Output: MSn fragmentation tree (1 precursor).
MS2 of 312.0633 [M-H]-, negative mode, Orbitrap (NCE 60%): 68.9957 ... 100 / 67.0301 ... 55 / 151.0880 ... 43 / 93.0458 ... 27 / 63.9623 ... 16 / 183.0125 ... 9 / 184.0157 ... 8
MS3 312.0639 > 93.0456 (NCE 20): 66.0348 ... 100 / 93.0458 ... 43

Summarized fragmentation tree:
C10H13F3N3O3S- -(C5H8F3NO3S)-> C5H5N2-
Question: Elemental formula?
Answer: C10H14F3N3O3S
Question: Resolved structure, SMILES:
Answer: O=S(=O)(NCC(F)(F)F)c1cnn(C2CCOCC2)c1
